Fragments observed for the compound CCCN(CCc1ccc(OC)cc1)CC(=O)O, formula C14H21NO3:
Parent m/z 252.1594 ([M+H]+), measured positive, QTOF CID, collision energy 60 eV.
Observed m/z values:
<productMz>77.039 91.055 103.055 79.055 105.071 120.058 119.050 102.047</productMz>
<intensity>100 62 53 40 24 16 9 4</intensity>
Collision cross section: 157.7
